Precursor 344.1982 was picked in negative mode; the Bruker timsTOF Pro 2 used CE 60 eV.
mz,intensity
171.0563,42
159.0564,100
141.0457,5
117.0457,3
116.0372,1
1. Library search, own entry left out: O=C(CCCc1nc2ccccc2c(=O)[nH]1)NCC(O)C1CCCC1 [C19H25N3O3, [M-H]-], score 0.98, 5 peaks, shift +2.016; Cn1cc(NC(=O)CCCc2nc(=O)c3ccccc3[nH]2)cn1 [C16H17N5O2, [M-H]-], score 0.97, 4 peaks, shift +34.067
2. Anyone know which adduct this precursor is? [M-H]-
3. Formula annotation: C19H27N3O3
4. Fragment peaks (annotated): 171.0563 C10H7N2O-, 159.0564 C9H7N2O-, 141.0457 C9H5N2-
5. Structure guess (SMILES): CCC(C)C(C)(O)CNC(=O)CCCc1nc2ccccc2c(=O)[nH]1
